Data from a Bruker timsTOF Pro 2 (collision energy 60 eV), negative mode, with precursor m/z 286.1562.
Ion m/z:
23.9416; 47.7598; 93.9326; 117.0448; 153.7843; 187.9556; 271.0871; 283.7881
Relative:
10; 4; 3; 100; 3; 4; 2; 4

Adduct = [M-H]-
Candidate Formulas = C16H21N3O2 (+0.3 ppm), C13H25ClF3N (+2.5 ppm), C11H22ClN7 (+3.3 ppm), C15H26ClNO2 (-6.0 ppm); 15 CHNOPSFCl formulas within 10 ppm
Formula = C16H21N3O2
Precursor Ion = C16H20N3O2-
Fragments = 117.0448 C7H5N2-
Smiles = CCC1(CO)CCN(C(=O)c2ccc3cc[nH]c3n2)CC1
Name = (4-ethyl-1-{1H-pyrrolo[2,3-b]pyridine-6-carbonyl}piperidin-4-yl)methanol
